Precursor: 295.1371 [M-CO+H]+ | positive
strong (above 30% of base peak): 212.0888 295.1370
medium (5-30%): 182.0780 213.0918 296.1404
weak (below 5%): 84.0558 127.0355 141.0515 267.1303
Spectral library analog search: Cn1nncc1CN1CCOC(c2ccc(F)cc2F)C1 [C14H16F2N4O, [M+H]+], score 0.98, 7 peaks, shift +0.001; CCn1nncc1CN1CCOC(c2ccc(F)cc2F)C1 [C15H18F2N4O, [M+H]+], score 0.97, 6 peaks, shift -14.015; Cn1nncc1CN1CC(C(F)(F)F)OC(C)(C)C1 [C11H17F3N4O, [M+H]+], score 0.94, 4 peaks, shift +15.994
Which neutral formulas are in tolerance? C15H16F2N4O2 (+1.9 ppm), C11H21F3O7 (+2.5 ppm), C13H22O9 (-5.1 ppm); 50 CHNOPSFCl formulas within 10 ppm
Formula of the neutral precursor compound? C15H16F2N4O2
Identify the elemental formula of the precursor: C14H17F2N4O+
RDB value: 9
SMILES: Cc1n[nH]c(C2OCCC2NC(=O)c2cc(C)c(F)cc2F)n1
MS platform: Bruker timsTOF Pro 2
CE: 20 eV
Collision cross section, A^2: 169.2
